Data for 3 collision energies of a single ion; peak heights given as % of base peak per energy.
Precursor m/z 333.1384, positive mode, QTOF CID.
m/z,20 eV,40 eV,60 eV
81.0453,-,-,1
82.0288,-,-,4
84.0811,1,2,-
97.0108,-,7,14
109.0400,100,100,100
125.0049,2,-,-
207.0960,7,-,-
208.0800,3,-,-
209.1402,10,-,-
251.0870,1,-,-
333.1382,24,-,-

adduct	[M+H]+
fragments	109.0400 C5H5N2O+, 97.0108 C5H5S+
formula	C16H20N4O2S
smiles	Cn1cc(C(=O)NC2CCN(C(=O)Cc3cccs3)CC2)cn1
